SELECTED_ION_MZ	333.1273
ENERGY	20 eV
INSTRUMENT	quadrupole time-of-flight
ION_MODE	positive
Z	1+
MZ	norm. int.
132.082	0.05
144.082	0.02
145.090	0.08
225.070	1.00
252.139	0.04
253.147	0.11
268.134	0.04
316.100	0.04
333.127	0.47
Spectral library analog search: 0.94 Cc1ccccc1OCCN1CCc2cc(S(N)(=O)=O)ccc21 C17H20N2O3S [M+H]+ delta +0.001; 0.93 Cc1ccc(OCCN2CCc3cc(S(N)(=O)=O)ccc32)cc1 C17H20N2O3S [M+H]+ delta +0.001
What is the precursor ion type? [M+H]+
Formula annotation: C17H20N2O3S
Product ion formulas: 253.147 C17H19NO+, 225.070 C10H13N2O2S+, 145.090 C10H11N+
Double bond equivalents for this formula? 9
Detected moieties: aniline nitrogen; sulfonamide; benzene ring
Assigned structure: Cc1cccc(OCCN2CCc3cc(S(N)(=O)=O)ccc32)c1
Common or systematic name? 1-[2-(3-methylphenoxy)ethyl]-2,3-dihydro-1H-indole-5-sulfonamide
